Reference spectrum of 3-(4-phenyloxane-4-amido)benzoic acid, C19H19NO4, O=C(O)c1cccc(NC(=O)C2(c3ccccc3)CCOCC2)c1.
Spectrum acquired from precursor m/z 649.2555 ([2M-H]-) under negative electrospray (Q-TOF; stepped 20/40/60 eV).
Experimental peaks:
324.125:100 280.135:17 162.019:9
